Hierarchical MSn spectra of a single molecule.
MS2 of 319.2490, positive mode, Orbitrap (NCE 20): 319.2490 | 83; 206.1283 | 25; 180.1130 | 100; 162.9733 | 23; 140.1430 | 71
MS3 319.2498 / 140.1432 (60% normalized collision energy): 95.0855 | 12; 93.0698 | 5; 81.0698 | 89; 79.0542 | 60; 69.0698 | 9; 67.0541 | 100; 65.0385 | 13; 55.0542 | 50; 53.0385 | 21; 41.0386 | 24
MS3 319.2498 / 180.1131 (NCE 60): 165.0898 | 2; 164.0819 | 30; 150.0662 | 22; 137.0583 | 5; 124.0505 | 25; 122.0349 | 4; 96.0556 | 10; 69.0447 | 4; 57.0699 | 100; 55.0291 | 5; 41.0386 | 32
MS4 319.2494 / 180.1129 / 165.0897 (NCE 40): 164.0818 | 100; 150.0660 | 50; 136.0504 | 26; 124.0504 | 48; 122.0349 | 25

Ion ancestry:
C18H31N4O+, minus C9H13N3O gives C9H18N+
C18H31N4O+, minus C9H17N gives C9H14N3O+, minus CH3 gives C8H11N3O+
{"adduct": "[M+H]+", "formula": "C18H30N4O", "smiles": "CC1CCN(C(=O)Nc2cc(C(C)(C)C)nn2C)CC12CCC2"}
